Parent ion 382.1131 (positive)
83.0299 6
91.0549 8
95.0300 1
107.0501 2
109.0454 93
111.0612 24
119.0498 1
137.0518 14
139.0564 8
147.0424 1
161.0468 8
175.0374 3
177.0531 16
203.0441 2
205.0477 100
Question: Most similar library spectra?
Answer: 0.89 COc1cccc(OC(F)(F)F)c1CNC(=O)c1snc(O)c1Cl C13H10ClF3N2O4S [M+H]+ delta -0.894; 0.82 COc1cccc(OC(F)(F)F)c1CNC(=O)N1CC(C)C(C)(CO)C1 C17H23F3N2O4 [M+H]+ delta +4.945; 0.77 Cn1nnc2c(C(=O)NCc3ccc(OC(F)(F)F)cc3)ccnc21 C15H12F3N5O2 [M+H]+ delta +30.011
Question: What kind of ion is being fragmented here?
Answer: [M+H]+
Question: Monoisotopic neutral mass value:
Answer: 381.1049
Question: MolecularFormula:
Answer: C16H14F3N5O3
Question: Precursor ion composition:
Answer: C16H15F3N5O3+
Question: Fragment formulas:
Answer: 205.0477 C9H8F3O2+; 177.0531 C8H8F3O+
Question: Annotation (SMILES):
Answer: COc1cccc(OC(F)(F)F)c1CNC(=O)c1ccnc2c1nnn2C
Question: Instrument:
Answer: Bruker timsTOF Pro 2
Question: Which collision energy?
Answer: 40 eV
Question: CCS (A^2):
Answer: 180.8
